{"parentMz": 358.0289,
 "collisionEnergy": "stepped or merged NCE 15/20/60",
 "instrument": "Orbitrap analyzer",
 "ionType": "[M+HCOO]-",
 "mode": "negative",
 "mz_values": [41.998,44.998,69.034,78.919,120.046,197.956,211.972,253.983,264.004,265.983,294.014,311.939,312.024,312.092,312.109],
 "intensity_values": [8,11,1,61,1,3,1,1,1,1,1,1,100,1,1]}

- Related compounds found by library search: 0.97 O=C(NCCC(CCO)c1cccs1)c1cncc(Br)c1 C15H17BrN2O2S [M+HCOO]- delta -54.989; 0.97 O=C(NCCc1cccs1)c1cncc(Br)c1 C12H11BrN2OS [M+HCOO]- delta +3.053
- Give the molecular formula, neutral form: C13H16BrNO3
- Assign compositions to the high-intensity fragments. 312.024 C13H15BrNO3-; 197.956 C7H5BrNO-; 78.919 Br-; 41.998 CNO-
- Contained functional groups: amide, alcohol, benzene ring, aryl bromide
- Structure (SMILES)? O=C(NCC1(O)CCOCC1)c1cccc(Br)c1
